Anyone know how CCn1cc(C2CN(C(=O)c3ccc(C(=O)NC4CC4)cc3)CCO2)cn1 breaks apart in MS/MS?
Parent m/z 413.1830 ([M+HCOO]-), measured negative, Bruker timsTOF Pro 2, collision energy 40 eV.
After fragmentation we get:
mass/charge  Abund
82.0300  44
121.0294  511
132.0451  43
149.0247  111
149.0622  62
160.0775  164
162.0558  233
164.0718  99
177.0563  121
204.0679  288
211.0746  207
224.0840  178
256.1091  882
314.1505  258
340.1673  387
367.1759  1000
Ion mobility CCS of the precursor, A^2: 201.2
